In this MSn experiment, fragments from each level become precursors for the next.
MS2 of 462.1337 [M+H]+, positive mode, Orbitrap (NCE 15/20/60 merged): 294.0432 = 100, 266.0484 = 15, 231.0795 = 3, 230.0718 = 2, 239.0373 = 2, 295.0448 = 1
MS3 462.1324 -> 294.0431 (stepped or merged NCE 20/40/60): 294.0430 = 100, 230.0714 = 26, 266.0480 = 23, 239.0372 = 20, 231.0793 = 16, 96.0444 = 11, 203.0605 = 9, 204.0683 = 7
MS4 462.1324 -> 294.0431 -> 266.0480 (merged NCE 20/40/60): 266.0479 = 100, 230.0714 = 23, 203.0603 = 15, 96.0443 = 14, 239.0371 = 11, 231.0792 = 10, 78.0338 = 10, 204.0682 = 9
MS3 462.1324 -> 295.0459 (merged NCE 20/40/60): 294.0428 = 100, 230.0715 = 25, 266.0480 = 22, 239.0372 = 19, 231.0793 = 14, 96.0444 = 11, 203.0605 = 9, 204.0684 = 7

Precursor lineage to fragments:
C24H21ClN5O3+ -(C8H12N2O2)-> C16H9ClN3O+ -(CO)-> C15H9ClN3+
1. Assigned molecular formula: C24H20ClN5O3
2. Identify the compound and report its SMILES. COc1ccc(CNC(=O)c2cc(-c3cncc(Cl)c3)cnc2-c2ccccn2)nc1OC
